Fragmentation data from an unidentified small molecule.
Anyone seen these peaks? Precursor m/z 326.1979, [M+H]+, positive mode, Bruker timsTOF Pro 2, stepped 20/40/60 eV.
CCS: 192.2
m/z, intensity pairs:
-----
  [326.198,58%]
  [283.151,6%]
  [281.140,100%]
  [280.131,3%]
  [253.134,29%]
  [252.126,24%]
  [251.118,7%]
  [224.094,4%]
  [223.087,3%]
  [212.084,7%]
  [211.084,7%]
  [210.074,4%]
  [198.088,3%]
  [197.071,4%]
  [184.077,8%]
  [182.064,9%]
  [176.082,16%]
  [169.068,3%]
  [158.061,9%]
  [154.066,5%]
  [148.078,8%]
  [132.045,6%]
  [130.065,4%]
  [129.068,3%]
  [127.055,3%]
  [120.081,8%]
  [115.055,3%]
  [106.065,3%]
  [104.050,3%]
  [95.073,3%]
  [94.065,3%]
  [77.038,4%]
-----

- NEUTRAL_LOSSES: C2H7N (dimethylamine or ethylamine) to 281.140
- Formula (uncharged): C18H23N5O
- Best-matching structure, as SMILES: CN(C)Cc1cccc(NC(=O)c2ccc(N3CCCC3)nn2)c1
